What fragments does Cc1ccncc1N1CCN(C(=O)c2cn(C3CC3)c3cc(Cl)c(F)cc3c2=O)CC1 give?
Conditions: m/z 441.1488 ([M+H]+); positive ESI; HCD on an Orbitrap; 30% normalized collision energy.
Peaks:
ABUNDANT:
282.033
LESS ABUNDANT:
264.022 307.064
LOW ABUNDANCE:
441.149
